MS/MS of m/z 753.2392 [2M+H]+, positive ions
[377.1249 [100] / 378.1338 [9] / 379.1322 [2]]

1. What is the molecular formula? C20H16N4O4
2. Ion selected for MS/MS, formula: C40H33N8O8+
3. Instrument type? Bruker timsTOF Pro 2
4. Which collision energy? 20 eV
5. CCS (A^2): 259.2
